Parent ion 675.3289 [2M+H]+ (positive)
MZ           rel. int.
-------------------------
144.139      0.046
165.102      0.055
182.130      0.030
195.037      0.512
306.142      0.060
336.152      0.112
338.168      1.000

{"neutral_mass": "337.1602", "formula": "C17H21F2N3O2", "smiles": "COC1CCN(C(=O)c2ccc3[nH]c(C(F)F)nc3c2)CC1(C)C", "name": "2-(difluoromethyl)-5-(4-methoxy-3,3-dimethylpiperidine-1-carbonyl)-1H-1,3-benzodiazole", "instrument": "Bruker timsTOF Pro 2", "collision_energy": "20/40/60 eV combined", "ccs": "259.7"}
